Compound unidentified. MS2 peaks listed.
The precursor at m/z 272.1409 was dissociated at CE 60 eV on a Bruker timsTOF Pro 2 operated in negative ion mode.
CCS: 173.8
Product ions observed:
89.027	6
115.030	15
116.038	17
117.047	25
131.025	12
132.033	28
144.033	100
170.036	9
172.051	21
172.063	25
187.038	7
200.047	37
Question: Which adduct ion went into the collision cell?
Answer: [M-H]-
Question: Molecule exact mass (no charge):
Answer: 273.1477
Question: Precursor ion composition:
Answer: C15H18N3O2-
Question: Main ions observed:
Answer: 200.047 C10H6N3O2-, 144.033 C8H4N2O-, 132.033 C7H4N2O-
Question: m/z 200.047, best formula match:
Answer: C10H6N3O2-
Question: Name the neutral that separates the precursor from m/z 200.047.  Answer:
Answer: C5H12
Question: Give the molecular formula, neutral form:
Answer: C15H19N3O2
Question: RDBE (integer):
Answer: 8
Question: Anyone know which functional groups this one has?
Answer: amide, benzene ring, imidazole
Question: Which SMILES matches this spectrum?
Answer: CC(C)CNC(=O)c1ccc2[nH]c(=O)n(C3CC3)c2c1
